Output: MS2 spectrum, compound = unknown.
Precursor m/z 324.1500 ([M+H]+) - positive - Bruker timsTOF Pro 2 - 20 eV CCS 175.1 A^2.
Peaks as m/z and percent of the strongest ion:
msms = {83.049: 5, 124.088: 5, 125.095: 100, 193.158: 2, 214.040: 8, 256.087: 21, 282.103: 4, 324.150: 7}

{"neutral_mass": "323.1416", "neutral_losses": "C3H6 (propene) to 282.103", "formula": "C14H21N5O2S", "name": "1-(cyclobutylmethyl)-N-[1-(propan-2-yl)-1H-pyrazol-4-yl]-1H-pyrazole-5-sulfonamide", "smiles": "CC(C)n1cc(NS(=O)(=O)c2ccnn2CC2CCC2)cn1"}
